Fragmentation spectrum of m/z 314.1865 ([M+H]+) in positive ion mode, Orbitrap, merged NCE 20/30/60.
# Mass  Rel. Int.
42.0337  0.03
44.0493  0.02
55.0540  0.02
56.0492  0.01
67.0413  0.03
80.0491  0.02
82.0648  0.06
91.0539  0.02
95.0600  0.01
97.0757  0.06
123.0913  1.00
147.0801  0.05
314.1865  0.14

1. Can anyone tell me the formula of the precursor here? C18H24N3O2+
2. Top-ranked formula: C18H23N3O2
3. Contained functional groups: amide, methoxy, benzene ring, pyrazole
4. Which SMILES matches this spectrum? COc1ccc2c(c1)C(C(=O)NC(C)c1cn(C)nc1C)CC2
